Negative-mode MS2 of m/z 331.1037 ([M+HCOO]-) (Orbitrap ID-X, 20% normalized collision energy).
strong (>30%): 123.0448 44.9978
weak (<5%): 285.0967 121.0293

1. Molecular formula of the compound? C13H18O7
2. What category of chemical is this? Organooxygen compounds / Carbohydrates and carbohydrate conjugates
3. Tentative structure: OCc1ccccc1OC1OC(CO)C(O)C(O)C1O
4. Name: salicin
